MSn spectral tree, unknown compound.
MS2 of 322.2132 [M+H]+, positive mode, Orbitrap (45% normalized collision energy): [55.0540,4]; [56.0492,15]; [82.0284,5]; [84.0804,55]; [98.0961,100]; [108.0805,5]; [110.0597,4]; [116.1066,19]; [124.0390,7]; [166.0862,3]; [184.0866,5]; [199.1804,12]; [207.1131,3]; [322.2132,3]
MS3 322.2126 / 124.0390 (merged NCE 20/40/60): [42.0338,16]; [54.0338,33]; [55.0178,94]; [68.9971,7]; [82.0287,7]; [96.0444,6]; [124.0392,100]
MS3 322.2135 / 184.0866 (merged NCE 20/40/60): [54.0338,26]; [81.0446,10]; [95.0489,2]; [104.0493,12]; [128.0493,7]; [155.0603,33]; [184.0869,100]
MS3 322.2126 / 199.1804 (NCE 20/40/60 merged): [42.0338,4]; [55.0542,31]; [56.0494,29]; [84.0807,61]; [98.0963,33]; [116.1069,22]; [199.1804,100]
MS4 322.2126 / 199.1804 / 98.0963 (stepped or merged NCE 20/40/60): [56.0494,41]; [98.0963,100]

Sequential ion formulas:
C17H28N3O3+, minus C11H22N2O gives C6H6NO2+
C17H28N3O3+, minus C6H5NO2 gives C11H23N2O+, minus C5H11NO gives C6H12N+
Q: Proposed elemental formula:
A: C17H27N3O3
Q: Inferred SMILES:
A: Cc1cc(CC(=O)N2CCC(OCCN3CCCC3)CC2)on1
